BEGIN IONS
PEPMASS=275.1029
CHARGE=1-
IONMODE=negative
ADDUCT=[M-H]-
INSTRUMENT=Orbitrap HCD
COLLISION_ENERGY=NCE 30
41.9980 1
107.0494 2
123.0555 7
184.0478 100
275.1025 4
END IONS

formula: C14H16N2O4
fragments: 184.0478 C7H8N2O4-, 123.0555 C6H7N2O-
smiles: O=C(O)C1CCC2CN1C(=O)N2OCc1ccccc1
